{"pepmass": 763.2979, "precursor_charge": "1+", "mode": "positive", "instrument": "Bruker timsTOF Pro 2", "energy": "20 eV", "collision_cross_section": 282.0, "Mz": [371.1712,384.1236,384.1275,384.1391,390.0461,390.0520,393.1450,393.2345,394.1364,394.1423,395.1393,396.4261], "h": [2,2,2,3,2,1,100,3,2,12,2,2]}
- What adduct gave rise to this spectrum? [2M+Na]+
- Neutral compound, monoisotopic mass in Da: 370.1542
- MolecularFormula: C21H18N6O
